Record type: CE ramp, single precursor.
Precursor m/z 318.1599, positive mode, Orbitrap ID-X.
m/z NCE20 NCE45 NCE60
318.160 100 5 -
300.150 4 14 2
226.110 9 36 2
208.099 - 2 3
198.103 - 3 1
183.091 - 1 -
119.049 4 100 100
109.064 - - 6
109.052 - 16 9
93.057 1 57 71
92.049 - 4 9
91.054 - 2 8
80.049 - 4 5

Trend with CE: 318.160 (C20H20N3O+) dominant early, 119.049 (C8H7O+) dominant late.
Question: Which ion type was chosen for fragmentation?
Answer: [M+H]+
Question: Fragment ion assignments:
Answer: 300.150 C20H18N3+; 226.110 C14H14N2O+; 119.049 C8H7O+; 93.057 C6H7N+
Question: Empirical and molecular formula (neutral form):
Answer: C20H19N3O
Question: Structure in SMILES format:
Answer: Cc1cccc(C(=O)Nc2ccc(NCc3cccnc3)cc2)c1
